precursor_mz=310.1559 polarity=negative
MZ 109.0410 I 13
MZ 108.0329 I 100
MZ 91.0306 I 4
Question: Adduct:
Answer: [M-H]-
Question: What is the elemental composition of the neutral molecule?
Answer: C18H21N3O2
Question: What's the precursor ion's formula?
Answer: C18H20N3O2-
Question: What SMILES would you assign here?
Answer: CCCC1c2ccccc2CCN1C(=O)c1cc(C(N)=O)c[nH]1
Question: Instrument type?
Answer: Bruker timsTOF Pro 2
Question: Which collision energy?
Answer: 60 eV
Question: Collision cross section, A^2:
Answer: 181.8
